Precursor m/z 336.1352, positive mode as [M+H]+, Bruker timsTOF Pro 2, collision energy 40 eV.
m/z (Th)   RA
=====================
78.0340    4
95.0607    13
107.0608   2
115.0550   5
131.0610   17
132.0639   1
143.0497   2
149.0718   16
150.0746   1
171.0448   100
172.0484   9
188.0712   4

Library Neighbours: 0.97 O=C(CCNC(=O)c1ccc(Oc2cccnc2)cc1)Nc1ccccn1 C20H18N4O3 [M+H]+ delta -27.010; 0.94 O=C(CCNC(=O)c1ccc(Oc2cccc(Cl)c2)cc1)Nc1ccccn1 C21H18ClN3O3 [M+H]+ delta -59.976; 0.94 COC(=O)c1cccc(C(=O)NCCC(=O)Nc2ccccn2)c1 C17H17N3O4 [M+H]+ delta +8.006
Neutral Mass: 335.1270
Formula: C19H17N3O3
Fragments: 171.0448 C11H7O2+; 149.0718 C8H9N2O+; 131.0610 C8H7N2+
Smiles: O=C(CCNC(=O)c1occc1-c1ccccc1)Nc1ccccn1
